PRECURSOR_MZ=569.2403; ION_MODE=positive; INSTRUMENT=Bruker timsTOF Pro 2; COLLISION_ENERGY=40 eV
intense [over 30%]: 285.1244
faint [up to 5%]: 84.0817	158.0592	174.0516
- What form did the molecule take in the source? [2M+H]+
- Elemental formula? C16H16N2O3
- Main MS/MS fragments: 285.1244 C16H17N2O3+
- SMILES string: O=C(O)C1CCCCN1C(=O)c1cccc2ccncc12
